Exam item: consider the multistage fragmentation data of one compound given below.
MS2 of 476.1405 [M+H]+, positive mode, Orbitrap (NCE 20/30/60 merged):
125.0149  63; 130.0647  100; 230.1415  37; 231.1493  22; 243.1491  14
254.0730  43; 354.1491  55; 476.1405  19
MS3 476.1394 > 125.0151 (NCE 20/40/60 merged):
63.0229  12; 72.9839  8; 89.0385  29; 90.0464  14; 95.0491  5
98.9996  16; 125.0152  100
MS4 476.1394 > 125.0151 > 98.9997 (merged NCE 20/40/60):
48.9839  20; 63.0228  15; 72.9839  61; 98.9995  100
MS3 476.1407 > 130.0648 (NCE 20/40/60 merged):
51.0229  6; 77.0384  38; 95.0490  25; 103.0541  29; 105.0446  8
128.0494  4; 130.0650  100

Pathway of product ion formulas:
C23H27ClN3O4S+ -(C16H21N3O4S)-> C7H6Cl+ -(C2H2)-> C5H4Cl+
C23H27ClN3O4S+ -(C14H19ClN2O4S)-> C9H8N+
1. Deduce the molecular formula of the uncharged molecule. C23H26ClN3O4S
2. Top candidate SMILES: CCN(CC)C(=O)Cn1cc(S(=O)(=O)CC(=O)NCc2ccccc2Cl)c2ccccc21
